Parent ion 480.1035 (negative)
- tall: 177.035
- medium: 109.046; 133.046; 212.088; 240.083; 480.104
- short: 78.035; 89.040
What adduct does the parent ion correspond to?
[M-H]-
Top-ranked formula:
C24H20FN3O5S
Top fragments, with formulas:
212.088 C14H11FN-, 133.046 C9H6F-, 109.046 C7H6F-, 89.040 C7H5-
What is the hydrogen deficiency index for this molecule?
16
SMILES:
O=C1C(=O)N(c2nc(C)c(C(=O)OCC)s2)C(c2cccnc2)C1=C(O)c1ccc(C)c(F)c1
Which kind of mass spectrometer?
Orbitrap ID-X, MSn scans merged into one pseudo-MS2
Energy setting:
merged NCE 20/40/45/60
